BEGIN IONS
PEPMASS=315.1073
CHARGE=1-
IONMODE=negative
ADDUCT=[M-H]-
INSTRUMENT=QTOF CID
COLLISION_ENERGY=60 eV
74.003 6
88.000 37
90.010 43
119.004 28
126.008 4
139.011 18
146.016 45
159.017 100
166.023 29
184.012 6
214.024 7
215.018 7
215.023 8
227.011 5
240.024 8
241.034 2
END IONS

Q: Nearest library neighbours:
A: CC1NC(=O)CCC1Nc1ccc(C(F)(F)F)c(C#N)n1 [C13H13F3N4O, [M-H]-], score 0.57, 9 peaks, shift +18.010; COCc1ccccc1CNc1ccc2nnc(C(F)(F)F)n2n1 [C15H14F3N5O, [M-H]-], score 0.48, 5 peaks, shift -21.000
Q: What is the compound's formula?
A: C13H15F3N4O2
Q: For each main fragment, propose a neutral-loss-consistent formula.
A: 214.024 C8H3F3N3O-, 184.012 C7HF3N3-, 146.016 C7HFN3-
Q: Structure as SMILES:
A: n1c(C(=O)NC(CO)C(C)C)c2cnccn2c1C(F)(F)F
